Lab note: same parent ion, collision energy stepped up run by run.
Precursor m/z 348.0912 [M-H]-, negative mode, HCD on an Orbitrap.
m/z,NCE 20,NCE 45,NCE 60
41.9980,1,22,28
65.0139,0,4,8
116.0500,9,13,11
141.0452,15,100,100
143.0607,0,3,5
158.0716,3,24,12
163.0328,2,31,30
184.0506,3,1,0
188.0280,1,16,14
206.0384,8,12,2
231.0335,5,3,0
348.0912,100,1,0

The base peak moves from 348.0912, C18H14N5OS-, at the lowest energy to 141.0452, C9H5N2-, at the highest.
fragments: 206.0384 C9H8N3OS-; 188.0280 C9H6N3S-; 163.0328 C8H7N2S-; 158.0716 C9H8N3-; 141.0452 C9H5N2-; 116.0500 C8H6N-; 41.9980 CNO-
formula: C18H15N5OS
smiles: Cc1ccc(-c2cc(C(=O)NN=Cc3c[nH]c4ccccc34)n[nH]2)s1
